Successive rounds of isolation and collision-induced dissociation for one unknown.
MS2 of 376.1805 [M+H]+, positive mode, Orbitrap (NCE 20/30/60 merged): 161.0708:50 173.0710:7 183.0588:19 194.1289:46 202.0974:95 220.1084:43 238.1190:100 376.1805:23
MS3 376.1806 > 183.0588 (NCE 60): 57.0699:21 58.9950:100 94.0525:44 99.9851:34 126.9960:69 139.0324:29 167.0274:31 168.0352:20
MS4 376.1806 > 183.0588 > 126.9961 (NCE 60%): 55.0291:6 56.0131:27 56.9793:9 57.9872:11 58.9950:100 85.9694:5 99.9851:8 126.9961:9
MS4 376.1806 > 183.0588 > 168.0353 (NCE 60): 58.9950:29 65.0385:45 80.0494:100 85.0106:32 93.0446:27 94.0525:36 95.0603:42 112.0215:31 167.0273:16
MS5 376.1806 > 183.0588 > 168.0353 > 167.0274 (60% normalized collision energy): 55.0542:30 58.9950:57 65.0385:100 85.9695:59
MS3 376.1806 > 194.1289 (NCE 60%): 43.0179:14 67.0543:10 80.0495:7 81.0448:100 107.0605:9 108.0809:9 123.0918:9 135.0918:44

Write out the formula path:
C18H26N5O2S+ -(C10H15N3O)-> C8H11N2OS+ -(C4H8)-> C4H3N2OS+
C18H26N5O2S+ -(C10H15N3O)-> C8H11N2OS+ -(CH3)-> C7H8N2OS+ -(H)-> C7H7N2OS+
C18H26N5O2S+ -(C8H10N2OS)-> C10H16N3O+
- Which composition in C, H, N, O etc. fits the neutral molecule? C18H25N5O2S
- Top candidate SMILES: CC(=O)NCC1CCn2ncc(C(=O)Nc3ncc(C(C)(C)C)s3)c2C1
